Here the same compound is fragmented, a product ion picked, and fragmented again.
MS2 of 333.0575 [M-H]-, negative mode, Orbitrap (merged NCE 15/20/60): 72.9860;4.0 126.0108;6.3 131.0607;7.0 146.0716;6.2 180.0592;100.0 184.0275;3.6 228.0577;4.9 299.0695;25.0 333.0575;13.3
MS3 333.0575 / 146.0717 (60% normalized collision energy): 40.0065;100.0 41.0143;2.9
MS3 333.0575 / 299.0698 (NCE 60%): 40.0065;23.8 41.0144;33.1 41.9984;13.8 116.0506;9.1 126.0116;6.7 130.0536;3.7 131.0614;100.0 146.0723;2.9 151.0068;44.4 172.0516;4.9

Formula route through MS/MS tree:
C15H14ClN4OS-, minus H2S gives C15H12ClN4O-
1. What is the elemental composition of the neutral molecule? C15H15ClN4OS
2. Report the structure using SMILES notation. Cc1ccc(NC(=S)NNC(=O)Nc2ccc(Cl)cc2)cc1
3. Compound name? N-(4-chlorophenyl)-2-(4-toluidinocarbothioyl)hydrazinecarboxamide
